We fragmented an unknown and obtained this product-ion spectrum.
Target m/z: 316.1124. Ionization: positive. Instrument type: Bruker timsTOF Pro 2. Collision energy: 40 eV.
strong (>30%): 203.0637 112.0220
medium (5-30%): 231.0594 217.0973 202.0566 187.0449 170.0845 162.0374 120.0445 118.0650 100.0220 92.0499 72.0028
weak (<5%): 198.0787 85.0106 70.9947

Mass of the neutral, [M+H-CH3OH]+ basis: 316.1124 + 31.0189 = 347.1313 Da
Within 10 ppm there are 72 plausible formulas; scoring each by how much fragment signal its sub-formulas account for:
C14H22FN3O4S -0.5 ppm, 88%
C15H26NO4PS -2.0 ppm, 98%
C16H26ClNO3S -2.5 ppm, 81%
C17H21N3O3S +2.8 ppm, 100%
C12H22ClN7OS +5.3 ppm, 100%
Candidate C17H21N3O3S preferred (+2.8 ppm, RDBE 9); candidates such as C12H22ClN7OS achieve the same coverage only with more heteroatom kinds.
Peak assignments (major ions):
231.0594 C12H11N2OS+, loss of C4H7NO
203.0637 C11H11N2S+, loss of C5H7NO2
170.0845 C11H10N2+, loss of C5H8NO2S
120.0445 C7H6NO+, loss of C9H12N2OS
112.0220 C5H6NS+, loss of C11H12N2O2
100.0220 C4H6NS+, loss of C12H12N2O2
92.0499 C6H6N+, loss of C10H12N2O2S
Substructure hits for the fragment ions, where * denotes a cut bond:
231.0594 *C(=O)c1cccc(NCc2nc(C)cs2)c1
203.0637 *c1cccc(NCc2nc(C)cs2)c1
120.0445 *Nc1cccc(C(*)=O)c1
112.0220 *Cc1nc(C)cs1
Answer: 3-(2-methoxymorpholine-4-carbonyl)-N-[(4-methyl-1,3-thiazol-2-yl)methyl]aniline; C17H21N3O3S; C1C(OC)OCCN1C(=O)c1cccc(NCc2nc(C)cs2)c1
